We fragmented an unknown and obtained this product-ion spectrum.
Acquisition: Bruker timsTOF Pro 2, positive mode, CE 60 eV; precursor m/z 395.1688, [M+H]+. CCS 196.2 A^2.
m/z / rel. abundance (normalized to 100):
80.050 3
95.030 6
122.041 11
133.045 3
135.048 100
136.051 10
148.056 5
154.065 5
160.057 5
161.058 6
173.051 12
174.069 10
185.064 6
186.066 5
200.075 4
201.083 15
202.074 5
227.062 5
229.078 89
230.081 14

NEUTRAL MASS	394.1605
FORMULA	C22H20F2N4O
SMILES	c1(-n2nc(C(=O)Nc3c(F)cccc3NC3CC3)c3c2CCC3)ccccc1F
